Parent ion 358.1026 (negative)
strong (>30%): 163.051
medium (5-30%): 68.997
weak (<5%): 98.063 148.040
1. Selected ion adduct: [M-H]-
2. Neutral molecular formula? C15H16F3N3O4
3. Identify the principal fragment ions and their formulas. 163.051 C8H7N2O2-, 148.040 C8H6NO2-, 68.997 CF3-
4. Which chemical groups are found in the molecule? alcohol, urea, piperidine, furan, trifluoromethyl
5. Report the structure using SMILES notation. C1CN(C(=O)Nc2cc(-c3ccoc3C)on2)CCC1(O)C(F)(F)F
6. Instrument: Bruker timsTOF Pro 2
7. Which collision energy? 40 eV
8. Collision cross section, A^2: 185.3
